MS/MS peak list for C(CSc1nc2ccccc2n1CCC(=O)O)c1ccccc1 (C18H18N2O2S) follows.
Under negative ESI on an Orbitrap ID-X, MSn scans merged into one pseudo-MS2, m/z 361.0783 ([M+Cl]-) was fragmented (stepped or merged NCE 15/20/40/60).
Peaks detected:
strong (>30%): 149.0177 [C7H5N2S-]
medium (5-30%): 57.9756 117.0459 [C7H5N2-] 253.0804 [C15H13N2S-] 325.1017 [C18H17N2O2S-]
weak (<5%): 93.0341 148.0101 [C7H4N2S-] 221.0387 [C10H9N2O2S-]
